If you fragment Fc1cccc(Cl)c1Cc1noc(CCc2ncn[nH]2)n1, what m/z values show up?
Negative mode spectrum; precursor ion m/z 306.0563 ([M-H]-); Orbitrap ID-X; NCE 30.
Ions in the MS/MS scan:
41.998 100
121.028 84
128.991 53
183.012 51
122.035 32
82.041 23
306.056 19
109.051 13
94.040 12
165.022 12
94.017 10
68.001 9
